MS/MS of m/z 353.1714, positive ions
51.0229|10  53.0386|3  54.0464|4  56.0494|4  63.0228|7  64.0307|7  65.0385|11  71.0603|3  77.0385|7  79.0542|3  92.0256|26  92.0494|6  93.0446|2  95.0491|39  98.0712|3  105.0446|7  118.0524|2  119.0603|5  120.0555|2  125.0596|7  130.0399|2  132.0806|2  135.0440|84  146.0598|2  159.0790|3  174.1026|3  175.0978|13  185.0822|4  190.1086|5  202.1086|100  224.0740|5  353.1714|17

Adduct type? [M+H]+. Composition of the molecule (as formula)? C18H20N6O2. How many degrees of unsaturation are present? 12. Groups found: amide, methoxy, benzene ring, pyrazole. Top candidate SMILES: CCc1nc(C2CN(C(=O)c3ccc(OC)cc3)Cc3cn[nH]c32)n[nH]1. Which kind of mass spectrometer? Orbitrap ID-X, MSn scans merged into one pseudo-MS2. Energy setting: stepped or merged NCE 20/30/40/60.
